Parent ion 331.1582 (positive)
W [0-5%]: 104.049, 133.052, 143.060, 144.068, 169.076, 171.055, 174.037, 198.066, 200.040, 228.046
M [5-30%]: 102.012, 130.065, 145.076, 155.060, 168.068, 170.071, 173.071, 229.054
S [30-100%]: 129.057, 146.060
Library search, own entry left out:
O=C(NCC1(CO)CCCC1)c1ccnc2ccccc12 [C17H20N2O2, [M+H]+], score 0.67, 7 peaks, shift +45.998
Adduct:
[M+H]+
Neutral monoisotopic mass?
330.1514
Which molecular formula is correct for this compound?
C17H22N4OS
Peak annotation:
229.054 C11H9N4S+; 200.040 C11H8N2S+; 198.066 C11H8N3O+; 170.071 C10H8N3+
If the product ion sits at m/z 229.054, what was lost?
C6H14O
Top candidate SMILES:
CCCCCCSc1nnc2c(n1)OC(C)Nc1ccccc1-2
What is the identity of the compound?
3-(hexylsulfanyl)-6-methyl-6,7-dihydro[1,2,4]triazino[5,6-d][3,1]benzoxazepine
Instrument:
Orbitrap ID-X
Energy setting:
NCE 60%
